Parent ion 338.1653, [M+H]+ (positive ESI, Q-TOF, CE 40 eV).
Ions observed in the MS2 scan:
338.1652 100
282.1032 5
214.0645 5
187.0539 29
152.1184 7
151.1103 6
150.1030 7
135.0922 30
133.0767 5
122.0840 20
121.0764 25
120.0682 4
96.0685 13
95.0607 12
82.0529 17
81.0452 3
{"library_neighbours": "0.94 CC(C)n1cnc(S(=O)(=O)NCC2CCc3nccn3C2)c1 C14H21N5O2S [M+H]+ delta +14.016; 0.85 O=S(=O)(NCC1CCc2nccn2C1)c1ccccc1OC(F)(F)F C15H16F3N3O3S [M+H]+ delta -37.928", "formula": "C15H23N5O2S", "groups": "sulfonamide, imidazole", "smiles": "CC(C)Cn1cnc(S(=O)(=O)NCC2CCc3nccn3C2)c1"}
